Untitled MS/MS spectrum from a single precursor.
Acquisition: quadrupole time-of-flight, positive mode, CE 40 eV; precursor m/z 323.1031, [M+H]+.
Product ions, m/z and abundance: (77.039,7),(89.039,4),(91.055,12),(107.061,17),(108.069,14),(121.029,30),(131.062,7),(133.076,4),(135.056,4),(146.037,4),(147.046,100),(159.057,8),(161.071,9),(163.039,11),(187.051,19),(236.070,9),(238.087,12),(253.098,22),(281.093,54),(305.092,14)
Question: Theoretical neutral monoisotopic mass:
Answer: 322.0954
Question: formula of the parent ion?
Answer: C18H15N2O4+
Question: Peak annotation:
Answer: 305.092 C18H13N2O3+, 281.093 C16H13N2O3+, 253.098 C15H13N2O2+, 147.046 C9H7O2+, 107.061 C6H7N2+
Question: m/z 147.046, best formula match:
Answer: C9H7O2+
Question: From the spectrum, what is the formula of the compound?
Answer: C18H14N2O4
Question: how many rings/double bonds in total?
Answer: 13
Question: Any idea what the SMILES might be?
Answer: CC(=O)Nc1ccc(NC(=O)c2cc(=O)c3ccccc3o2)cc1
Question: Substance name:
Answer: N-(4-acetamidophenyl)-4-oxo-4H-chromene-2-carboxamide
